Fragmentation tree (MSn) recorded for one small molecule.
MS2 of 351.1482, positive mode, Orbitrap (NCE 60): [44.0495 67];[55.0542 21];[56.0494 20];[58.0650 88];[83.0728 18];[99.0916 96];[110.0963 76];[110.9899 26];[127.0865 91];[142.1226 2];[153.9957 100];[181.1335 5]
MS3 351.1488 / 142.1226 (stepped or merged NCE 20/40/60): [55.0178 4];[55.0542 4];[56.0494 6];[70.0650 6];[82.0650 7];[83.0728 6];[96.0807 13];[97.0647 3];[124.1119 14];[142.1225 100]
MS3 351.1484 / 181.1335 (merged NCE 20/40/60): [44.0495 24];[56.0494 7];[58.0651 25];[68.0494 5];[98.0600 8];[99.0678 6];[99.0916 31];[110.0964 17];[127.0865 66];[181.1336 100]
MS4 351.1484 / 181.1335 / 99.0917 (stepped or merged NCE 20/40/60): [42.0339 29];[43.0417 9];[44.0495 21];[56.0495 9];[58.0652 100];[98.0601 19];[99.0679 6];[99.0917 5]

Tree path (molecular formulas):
C16H23N4O3S+, minus C8H7N3O2S gives C8H16NO+
C16H23N4O3S+, minus C6H6N2O2S gives C10H17N2O+, minus C5H6O gives C5H11N2+
adduct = [M+H]+
formula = C16H22N4O3S
smiles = CN1CCC(N2CCC(NC(=O)c3ccc(C(N)=O)s3)CC2)C1=O
